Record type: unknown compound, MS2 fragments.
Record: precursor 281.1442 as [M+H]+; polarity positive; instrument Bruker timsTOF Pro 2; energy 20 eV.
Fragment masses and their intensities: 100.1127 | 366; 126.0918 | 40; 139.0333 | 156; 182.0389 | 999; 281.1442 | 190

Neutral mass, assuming [M+H]+: 281.1442 - 1.0073 = 280.1369 Da.
Of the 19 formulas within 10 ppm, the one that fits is C13H20N4OS (+4.1 ppm, RDBE 6).
My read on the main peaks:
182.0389 C7H8N3OS+, loss of C6H13N
139.0333 C6H7N2S+, loss of C7H14N2O
126.0918 C7H12NO+, loss of C6H9N3S
100.1127 C6H14N+, loss of C7H7N3OS
Fragment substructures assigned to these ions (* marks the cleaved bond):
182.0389 *C(=O)NCc1nnc(C2CC2)s1
139.0333 *Cc1nnc(C2CC2)s1
126.0918 *C(=O)N1CC(C)(CC)C1
100.1127 *N1CC(C)(CC)C1
It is N-[(5-cyclopropyl-1,3,4-thiadiazol-2-yl)methyl]-3-ethyl-3-methylazetidine-1-carboxamide, C13H20N4OS; SMILES string CCC1(C)CN(C(=O)NCc2nnc(C3CC3)s2)C1.
